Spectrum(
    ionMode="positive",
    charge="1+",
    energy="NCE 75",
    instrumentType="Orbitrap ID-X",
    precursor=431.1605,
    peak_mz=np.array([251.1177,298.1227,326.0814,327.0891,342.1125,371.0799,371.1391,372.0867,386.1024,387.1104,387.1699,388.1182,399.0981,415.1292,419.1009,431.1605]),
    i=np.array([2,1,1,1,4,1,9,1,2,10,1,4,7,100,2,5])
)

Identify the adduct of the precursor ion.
[M+H]+
Neutral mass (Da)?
430.1529
Which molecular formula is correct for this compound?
C25H22N2O5
Major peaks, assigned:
415.1292 C24H19N2O5+, 388.1182 C23H18NO5+, 387.1104 C23H17NO5+, 371.1391 C23H19N2O3+, 342.1125 C22H16NO3+
Report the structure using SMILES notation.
c1(N(C)C)ccc2c(c1)Oc1cc(N(C)C)ccc1C21OC(=O)c2cc(C(=O)O)ccc21
